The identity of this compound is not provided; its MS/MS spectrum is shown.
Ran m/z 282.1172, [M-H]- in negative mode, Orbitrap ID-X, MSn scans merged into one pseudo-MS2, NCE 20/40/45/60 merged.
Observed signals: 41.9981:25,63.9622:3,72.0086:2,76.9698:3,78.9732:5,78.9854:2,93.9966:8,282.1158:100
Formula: C14H21NO3S
Class: Prenol lipids / Monoterpenoids
Smiles: C(C)(C)Cc1ccc(C(C)C(=O)NS(C)(=O)=O)cc1
Name: reparixin
